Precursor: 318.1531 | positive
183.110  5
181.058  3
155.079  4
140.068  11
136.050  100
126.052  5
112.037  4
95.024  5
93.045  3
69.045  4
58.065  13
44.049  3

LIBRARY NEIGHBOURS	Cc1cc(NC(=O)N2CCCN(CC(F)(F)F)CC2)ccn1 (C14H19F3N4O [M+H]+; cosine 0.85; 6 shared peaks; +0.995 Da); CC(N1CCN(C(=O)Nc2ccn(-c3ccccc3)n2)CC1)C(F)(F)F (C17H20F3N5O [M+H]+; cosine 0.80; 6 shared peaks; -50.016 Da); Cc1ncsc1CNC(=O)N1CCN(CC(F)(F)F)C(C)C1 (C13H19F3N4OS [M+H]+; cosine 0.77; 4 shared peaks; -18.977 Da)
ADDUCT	[M+H]+
FORMULA	C13H18F3N5O
FRAGMENTS	183.110 C7H14F3N2+; 140.068 C5H9F3N+; 136.050 C6H6N3O+; 126.052 C4H7F3N+; 58.065 C3H8N+
SMILES	Cc1nccc(NC(=O)N2CCCN(CC(F)(F)F)CC2)n1
INSTRUMENT	Orbitrap ID-X
COLLISION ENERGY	60% (normalized)
